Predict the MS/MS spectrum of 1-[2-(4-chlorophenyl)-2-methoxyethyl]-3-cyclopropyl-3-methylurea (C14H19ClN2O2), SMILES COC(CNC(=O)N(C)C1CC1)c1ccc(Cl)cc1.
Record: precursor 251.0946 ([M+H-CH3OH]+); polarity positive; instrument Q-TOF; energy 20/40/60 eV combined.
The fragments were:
m/z (Th), Height, label
70.0654, 5, C4H8N+
72.0809, 83, C4H10N+
89.0387, 3, C7H5+
90.0460, 3, C7H6+
98.0603, 100, C5H8NO+
101.0388, 3, C8H5+
102.0466, 3, C8H6+
117.0578, 9, C8H7N+
125.0157, 16, C7H6Cl+
162.0115, 3, C9H5ClN+
251.0948, 15, C13H16ClN2O+
CCS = 157.4
